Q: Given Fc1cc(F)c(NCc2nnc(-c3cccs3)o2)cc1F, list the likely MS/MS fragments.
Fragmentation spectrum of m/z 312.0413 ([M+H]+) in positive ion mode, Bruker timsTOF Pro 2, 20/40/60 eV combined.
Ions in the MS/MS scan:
160.037/100(C7H5F3N+) 153.012/88(C6H5N2OS+) 110.990/72 165.012/24(C7H5N2OS+) 113.020/19(C6H3F2+) 110.006/14 109.011/12 312.040/10(C13H9F3N3OS+) 132.018/10 120.025/8(C7H3FN+) 155.009/6 140.031/4(C7H4F2N+) 112.986/4 100.018/4 82.995/3(C4H3S+) 141.026/3 133.026/2(C6H4F3+)
